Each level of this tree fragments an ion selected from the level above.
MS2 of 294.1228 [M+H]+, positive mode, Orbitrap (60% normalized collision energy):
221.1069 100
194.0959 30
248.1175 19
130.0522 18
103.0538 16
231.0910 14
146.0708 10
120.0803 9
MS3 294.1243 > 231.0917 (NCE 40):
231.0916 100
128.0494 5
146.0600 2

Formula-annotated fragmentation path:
C17H16N3O2+ -(CH5NO2)-> C16H11N2+
{"formula": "C17H15N3O2", "name": "3-phenyl-2-[(quinazolin-4-yl)amino]propanoicacid", "smiles": "O=C(O)C(Cc1ccccc1)Nc1ncnc2ccccc12"}
